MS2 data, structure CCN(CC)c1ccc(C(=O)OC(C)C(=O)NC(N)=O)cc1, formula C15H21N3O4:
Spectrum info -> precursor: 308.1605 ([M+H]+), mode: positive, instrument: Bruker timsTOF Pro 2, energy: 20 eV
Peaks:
148.0764 = 4 | 176.1077 = 41 | 194.1183 = 21 | 265.1553 = 100 | 291.1341 = 13 | 308.1607 = 4
CCS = 182.9
